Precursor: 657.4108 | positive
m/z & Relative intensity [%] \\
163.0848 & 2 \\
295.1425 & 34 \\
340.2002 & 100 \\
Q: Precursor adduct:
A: [2M+Na]+
Q: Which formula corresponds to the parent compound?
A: C18H27N3O2
Q: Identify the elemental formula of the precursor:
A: C36H54N6NaO4+
Q: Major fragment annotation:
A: 340.2002 C18H27N3NaO2+, 295.1425 C16H20N2NaO2+
Q: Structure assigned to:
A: 2-{[1-(dimethylamino)-2,3-dihydro-1H-inden-1-yl]formamido}-N-propylpropanamide
Q: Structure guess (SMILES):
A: CCCNC(=O)C(C)NC(=O)C1(N(C)C)CCc2ccccc21
Q: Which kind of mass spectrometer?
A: Bruker timsTOF Pro 2
Q: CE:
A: 20/40/60 eV combined
Q: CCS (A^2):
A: 255.3
